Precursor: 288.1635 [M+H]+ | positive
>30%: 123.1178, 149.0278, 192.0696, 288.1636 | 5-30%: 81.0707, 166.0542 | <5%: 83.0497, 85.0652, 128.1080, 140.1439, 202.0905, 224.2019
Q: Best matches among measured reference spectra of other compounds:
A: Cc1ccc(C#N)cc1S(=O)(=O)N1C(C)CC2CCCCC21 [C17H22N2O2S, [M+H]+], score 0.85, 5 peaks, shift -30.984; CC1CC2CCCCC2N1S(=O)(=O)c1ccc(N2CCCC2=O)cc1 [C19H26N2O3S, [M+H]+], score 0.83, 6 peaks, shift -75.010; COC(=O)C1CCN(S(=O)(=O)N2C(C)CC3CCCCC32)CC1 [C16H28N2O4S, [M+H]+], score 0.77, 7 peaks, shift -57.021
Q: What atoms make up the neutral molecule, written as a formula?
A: C14H25NO3S
Q: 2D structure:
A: CC1CC2CCCCC2N1S(=O)(=O)CC1CCCO1
Q: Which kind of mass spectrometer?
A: Bruker timsTOF Pro 2
Q: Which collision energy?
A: 20 eV
Q: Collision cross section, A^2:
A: 160.1
